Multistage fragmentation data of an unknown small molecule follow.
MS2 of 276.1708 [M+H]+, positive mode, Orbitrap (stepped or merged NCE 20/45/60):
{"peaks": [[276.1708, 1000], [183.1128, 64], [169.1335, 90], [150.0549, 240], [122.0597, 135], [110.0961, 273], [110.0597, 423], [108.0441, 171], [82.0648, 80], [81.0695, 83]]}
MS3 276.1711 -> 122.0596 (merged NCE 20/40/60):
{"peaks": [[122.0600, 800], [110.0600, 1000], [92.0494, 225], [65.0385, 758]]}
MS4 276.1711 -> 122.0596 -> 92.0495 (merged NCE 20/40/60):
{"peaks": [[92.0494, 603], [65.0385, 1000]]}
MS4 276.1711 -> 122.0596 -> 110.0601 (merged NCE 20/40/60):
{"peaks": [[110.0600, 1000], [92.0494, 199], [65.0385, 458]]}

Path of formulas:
C15H22N3O2+ -(C8H14N2O)-> C7H8NO+ -(CH2O)-> C6H6N+
C15H22N3O2+ -(C8H14N2O)-> C7H8NO+ -(C)-> C6H8NO+
Question: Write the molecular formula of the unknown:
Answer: C15H21N3O2
Question: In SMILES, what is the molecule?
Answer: O=C(COCc1ccccn1)NC12CCCC1NCC2
Question: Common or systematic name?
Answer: N-{octahydrocyclopenta[b]pyrrol-3a-yl}-2-[(pyridin-2-yl)methoxy]acetamide
